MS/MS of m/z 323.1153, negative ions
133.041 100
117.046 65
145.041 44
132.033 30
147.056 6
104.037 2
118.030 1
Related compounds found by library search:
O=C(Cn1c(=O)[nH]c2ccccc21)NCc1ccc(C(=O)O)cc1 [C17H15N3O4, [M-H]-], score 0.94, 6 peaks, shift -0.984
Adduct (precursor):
[M-H]-
Formula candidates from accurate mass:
C17H16N4O3 (+1.0 ppm), C11H17N8O2P (+4.2 ppm), C14H22F2O4S (+5.8 ppm), C17H16F4N2 (-7.4 ppm), C14H20N4O3S (-9.4 ppm); 51 CHNOPSFCl formulas within 10 ppm
Top-ranked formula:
C17H16N4O3
Note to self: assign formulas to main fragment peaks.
145.041 C8H5N2O-; 133.041 C7H5N2O-; 117.046 C7H5N2-
What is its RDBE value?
12
Write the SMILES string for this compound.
NC(=O)C(NC(=O)Cn1c(=O)[nH]c2ccccc21)c1ccccc1
Instrument:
Bruker timsTOF Pro 2
CE:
60 eV
CCS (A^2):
175.7
